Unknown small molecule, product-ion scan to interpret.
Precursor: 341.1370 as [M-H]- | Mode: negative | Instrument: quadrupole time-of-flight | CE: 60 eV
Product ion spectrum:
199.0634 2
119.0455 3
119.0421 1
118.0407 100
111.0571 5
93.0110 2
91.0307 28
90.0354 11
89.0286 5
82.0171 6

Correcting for [M-H]-, the parent compound comes out at 341.1370 + 1.0073 = 342.1443 Da.
Mass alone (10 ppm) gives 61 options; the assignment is C16H18N6O3, error +0.7 ppm, RDBE 11.
Top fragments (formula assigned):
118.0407 C6H4N3-, loss of C10H13N3O3
111.0571 C5H7N2O-, loss of C11H10N4O2
91.0307 C5H3N2-, loss of C11H14N4O3
Give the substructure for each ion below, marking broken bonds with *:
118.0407 *c1cnn2ncccc12
111.0571 *Oc1cnn(CC)c1
Our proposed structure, CCn1cc(OC2COCC2NC(=O)c2cnn3ncccc23)cn1, matches the formula C16H18N6O3.
